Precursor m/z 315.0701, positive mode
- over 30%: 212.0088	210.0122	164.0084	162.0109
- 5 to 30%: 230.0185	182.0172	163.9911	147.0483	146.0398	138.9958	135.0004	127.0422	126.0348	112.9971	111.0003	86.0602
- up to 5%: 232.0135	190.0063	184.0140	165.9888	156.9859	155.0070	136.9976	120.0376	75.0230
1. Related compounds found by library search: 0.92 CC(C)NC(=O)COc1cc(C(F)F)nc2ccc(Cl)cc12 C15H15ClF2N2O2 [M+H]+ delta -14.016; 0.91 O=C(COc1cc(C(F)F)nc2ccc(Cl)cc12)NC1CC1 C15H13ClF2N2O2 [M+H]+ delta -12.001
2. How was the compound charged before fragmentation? [M+H]+
3. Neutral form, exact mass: 314.0634
4. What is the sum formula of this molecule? C14H13ClF2N2O2
5. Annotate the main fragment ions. 230.0185 C10H7ClF2NO+; 210.0122 C10H6ClFNO+; 182.0172 C9H6ClFN+; 162.0109 C9H5ClN+; 86.0602 C4H8NO+
6. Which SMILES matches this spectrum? CCNC(=O)COc1cc(C(F)F)nc2ccc(Cl)cc12
7. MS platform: Bruker timsTOF Pro 2
8. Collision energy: 60 eV
9. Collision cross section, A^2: 170.0
